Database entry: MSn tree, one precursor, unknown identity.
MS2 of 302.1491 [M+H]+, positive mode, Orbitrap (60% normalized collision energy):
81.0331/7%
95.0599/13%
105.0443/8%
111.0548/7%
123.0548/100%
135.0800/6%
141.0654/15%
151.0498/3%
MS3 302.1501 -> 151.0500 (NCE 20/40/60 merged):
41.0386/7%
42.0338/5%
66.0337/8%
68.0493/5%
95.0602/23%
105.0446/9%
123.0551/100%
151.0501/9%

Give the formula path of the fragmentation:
C16H20N3O3+ -(C9H13NO)-> C7H7N2O2+
- Which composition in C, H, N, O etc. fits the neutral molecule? C16H19N3O3
- Compound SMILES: COc1ccc(CCNC(=O)Cn2nc(C)ccc2=O)cc1
